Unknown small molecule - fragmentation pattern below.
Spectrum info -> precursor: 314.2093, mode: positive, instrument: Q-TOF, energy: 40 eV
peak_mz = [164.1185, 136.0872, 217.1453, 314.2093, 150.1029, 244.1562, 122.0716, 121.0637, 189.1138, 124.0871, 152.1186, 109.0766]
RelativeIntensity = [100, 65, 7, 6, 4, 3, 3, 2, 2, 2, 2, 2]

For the [M+H]+ case the neutral comes to 314.2093 - 1.0073 = 313.2020 Da.
Tolerance 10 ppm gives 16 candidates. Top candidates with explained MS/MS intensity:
C16H23N7 +1.7 ppm, 100%
C15H28ClN5 -4.2 ppm, 94%
C15H27N3O4 +6.0 ppm, 94%
Formula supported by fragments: C16H23N7, +1.7 ppm, RDBE 9.
Here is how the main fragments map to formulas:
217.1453 C12H17N4+, loss of C4H7N3
164.1185 C9H14N3+, loss of C7H10N4
150.1029 C8H12N3+, loss of C8H12N4
136.0872 C7H10N3+, loss of C9H14N4
Formula C16H23N7 - structure CCn1cnnc1C1CCCN(c2cc(NC3CC3)ncn2)C1.
